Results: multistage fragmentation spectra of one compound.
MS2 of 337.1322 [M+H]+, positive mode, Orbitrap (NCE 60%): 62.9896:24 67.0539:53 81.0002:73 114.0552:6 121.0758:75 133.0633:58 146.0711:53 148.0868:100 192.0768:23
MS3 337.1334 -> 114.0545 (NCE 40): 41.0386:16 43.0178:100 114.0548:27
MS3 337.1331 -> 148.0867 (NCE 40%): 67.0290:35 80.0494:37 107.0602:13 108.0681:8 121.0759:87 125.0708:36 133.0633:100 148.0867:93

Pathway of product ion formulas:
C15H21N4O3S+ -(C7H11NO3S)-> C8H10N3+
formula	C15H20N4O3S
smiles	Cc1cc(C(=O)NC(C)C2(S(C)(=O)=O)CC2)n2nc(C)cc2n1
